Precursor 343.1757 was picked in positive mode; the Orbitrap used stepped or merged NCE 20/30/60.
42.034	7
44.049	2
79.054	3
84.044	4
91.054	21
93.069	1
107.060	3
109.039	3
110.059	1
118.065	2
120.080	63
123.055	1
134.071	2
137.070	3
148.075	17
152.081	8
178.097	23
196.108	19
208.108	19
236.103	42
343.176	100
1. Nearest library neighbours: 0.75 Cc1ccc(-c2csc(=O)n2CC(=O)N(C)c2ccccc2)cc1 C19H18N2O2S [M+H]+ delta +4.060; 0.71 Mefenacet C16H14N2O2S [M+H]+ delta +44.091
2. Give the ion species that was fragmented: [M+H]+
3. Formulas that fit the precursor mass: C18H30O2S2 (-0.9 ppm), C18H22N4O3 (-2.2 ppm), C17H30Cl2F2 (-2.5 ppm), C18H25ClF2N2 (+2.9 ppm), C11H27N4O6P (+4.7 ppm); 26 CHNOPSFCl formulas within 5 ppm
4. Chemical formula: C18H22N4O3
5. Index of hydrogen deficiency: 10
6. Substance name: N-METHYL-2-[4-METHYL-2-(MORPHOLIN-4-YL)-6-OXO-1,6-DIHYDROPYRIMIDIN-1-YL]-N-PHENYLACETAMIDE
7. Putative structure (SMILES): C1CN(c2nc(C)cc(=O)n2CC(=O)N(C)c2ccccc2)CCO1
